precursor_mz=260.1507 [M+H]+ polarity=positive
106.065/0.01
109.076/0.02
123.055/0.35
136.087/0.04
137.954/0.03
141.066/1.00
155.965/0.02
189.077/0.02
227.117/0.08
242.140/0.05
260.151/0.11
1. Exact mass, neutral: 259.1433
2. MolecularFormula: C13H17N5O
3. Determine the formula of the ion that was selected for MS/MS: C13H18N5O+
4. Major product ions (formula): 242.140 C13H16N5+; 227.117 C12H13N5+; 136.087 C7H10N3+; 123.055 C6H7N2O+
5. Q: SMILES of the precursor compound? Cc1cc(C(=O)Nc2cccnc2N(C)C)nn1C
6. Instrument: Orbitrap ID-X
7. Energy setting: NCE 30
